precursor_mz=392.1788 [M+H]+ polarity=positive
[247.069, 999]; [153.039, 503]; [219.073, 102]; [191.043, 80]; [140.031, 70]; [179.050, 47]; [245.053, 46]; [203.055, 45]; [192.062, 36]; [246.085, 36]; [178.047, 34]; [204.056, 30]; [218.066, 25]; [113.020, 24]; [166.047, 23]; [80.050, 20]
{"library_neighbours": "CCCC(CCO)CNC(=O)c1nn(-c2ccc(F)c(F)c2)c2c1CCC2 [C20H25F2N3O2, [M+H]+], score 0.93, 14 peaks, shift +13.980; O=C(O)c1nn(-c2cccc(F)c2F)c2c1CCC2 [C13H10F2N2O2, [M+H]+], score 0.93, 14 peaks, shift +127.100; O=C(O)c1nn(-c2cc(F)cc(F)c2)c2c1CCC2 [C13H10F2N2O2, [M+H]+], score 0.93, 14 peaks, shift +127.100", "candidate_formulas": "C20H23F2N3O3 (+2.0 ppm), C12H27F2N5O5S (+3.6 ppm), C23H22FN3O2 (+4.9 ppm), C19H31Cl2NO3 (+8.8 ppm), C18H25N5O3S (+9.5 ppm); 97 CHNOPSFCl formulas within 10 ppm", "formula": "C20H23F2N3O3", "fragments": "247.069 C13H9F2N2O+; 219.073 C12H9F2N2+; 191.043 C10H5F2N2+", "rdbe": "10", "groups": "amide; alcohol; benzene ring; pyrazole; aryl fluoride", "smiles": "O=C(NC(CO)C1CCOCC1)c1nn(-c2cccc(F)c2F)c2c1CCC2", "instrument": "Bruker timsTOF Pro 2", "collision_energy": "60 eV", "ccs": "195.5"}
